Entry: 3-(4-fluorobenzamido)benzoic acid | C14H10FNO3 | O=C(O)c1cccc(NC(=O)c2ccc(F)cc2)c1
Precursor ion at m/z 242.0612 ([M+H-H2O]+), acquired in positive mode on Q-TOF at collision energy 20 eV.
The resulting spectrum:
>30%	123.0242	214.0663	242.0608
5-30%	94.0285	188.0510	196.0563
<5%	93.0345	121.0454	166.0649
